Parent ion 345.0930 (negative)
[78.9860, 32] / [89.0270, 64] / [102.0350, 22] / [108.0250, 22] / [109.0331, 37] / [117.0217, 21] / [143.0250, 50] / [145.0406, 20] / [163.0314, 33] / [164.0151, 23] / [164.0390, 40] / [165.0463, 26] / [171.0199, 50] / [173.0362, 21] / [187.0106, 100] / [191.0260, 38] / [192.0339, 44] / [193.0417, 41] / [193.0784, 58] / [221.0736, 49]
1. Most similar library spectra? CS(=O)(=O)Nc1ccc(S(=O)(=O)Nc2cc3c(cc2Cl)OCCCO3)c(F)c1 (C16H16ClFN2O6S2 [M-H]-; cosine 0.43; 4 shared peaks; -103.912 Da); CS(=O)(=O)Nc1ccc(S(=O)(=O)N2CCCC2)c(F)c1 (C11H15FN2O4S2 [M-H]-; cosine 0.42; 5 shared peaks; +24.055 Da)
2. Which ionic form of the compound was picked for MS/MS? [M-H]-
3. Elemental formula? C14H19FN2O5S
4. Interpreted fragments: 221.0736 C11H10FN2O2-; 193.0784 C10H10FN2O-; 89.0270 C6H3N-
5. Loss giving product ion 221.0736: C3H8O3S
6. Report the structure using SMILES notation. CCOC(=O)CN(CC)C(=O)c1ccc(F)c(NS(C)(=O)=O)c1
7. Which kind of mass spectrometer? Bruker timsTOF Pro 2
8. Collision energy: 60 eV
9. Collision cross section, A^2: 176.6
